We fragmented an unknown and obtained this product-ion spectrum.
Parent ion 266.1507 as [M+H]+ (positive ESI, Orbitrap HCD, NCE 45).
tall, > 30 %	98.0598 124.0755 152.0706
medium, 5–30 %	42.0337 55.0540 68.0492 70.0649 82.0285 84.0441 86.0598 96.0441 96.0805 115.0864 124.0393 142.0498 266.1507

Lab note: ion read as [M+H]+, so M = 266.1507 - 1.0073 = 265.1434 Da.
5 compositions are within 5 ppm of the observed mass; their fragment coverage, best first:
C13H19N3O3 +2.9 ppm, 100%
C10H20FN3O4 -1.4 ppm, 45%
C11H24NO4P -3.3 ppm, 43%
C11H21F2N3S +3.8 ppm, 30%
C12H24ClNO3 -4.0 ppm, 19%
Assigned: C13H19N3O3; ppm error +2.9; rings + double bonds 6.
Fragment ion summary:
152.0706 C8H10NO2+, loss of C5H10N2O
124.0755 C7H10NO+, loss of C6H10N2O2
98.0598 C5H8NO+, loss of C8H12N2O2
96.0805 C6H10N+, loss of C7H10N2O3
84.0441 C4H6NO+, loss of C9H14N2O2
70.0649 C4H8N+, loss of C9H12N2O3; pyrrolinium (proline/pyrrolidine immonium)
55.0540 C4H7+, loss of C9H13N3O3
Give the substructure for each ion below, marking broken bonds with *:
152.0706 *C(=O)c1oc(C(C)C)nc1C
124.0755 *c1oc(C(C)C)nc1C
70.0649 *C1CCN(*)C1
The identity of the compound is Cc1nc(C(C)C)oc1C(=O)N1CCC(C(N)=O)C1, formula C13H19N3O3.
